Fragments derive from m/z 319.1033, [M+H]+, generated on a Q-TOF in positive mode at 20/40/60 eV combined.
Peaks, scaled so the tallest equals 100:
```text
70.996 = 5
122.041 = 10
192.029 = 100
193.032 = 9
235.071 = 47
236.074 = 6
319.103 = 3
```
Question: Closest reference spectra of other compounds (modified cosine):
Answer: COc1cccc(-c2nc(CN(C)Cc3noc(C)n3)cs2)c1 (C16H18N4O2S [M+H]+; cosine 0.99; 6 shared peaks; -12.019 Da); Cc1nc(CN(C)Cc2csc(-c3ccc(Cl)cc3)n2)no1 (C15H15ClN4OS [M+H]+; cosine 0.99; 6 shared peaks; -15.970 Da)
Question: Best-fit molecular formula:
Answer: C15H15FN4OS
Question: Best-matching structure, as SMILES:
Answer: Cc1nc(CN(C)Cc2csc(-c3ccccc3F)n2)no1
Question: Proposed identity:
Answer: {[2-(2-fluorophenyl)-1,3-thiazol-4-yl]methyl}(methyl)[(5-methyl-1,2,4-oxadiazol-3-yl)methyl]amine
